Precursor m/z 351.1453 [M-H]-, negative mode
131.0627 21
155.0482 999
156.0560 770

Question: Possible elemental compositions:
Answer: C12H17FN10O2 (+1.6 ppm), C19H23ClF2N2 (+2.3 ppm), C19H20N4O3 (-2.7 ppm), C8H23ClF2N8O3 (-6.8 ppm); 60 CHNOPSFCl formulas within 10 ppm
Question: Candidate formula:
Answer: C19H20N4O3
Question: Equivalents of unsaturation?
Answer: 12
Question: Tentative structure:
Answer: O1C(C(=O)N2CCCC2)CCC1c1nc(-c2cc3ccccc3[nH]2)no1
Question: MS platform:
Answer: Bruker timsTOF Pro 2
Question: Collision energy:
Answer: 60 eV
Question: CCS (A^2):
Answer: 182.8
